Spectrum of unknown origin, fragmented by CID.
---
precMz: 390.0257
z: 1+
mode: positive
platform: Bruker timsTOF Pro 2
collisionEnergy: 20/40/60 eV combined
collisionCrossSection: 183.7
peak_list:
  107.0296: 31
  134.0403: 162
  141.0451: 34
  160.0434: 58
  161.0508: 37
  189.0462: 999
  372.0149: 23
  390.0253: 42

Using [M+H]+, the arithmetic 390.0257 - 1.0073 gives 389.0184 Da for M.
Allowing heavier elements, C17H13BrFN3O2 fits at +2.3 ppm (RDBE 12).
Assigned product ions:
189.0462 C10H6FN2O+, loss of C7H8BrNO
161.0508 C9H6FN2+, loss of C8H8BrNO2
160.0434 C9H5FN2+, loss of C8H9BrNO2
141.0451 C9H5N2+, loss of C8H9BrFNO2
Compound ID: N-(5-bromo-2-methoxyphenyl)-1-(4-fluorophenyl)-1H-pyrazole-3-carboxamide; molecular formula C17H13BrFN3O2; SMILES COc1ccc(Br)cc1NC(=O)c1ccn(-c2ccc(F)cc2)n1
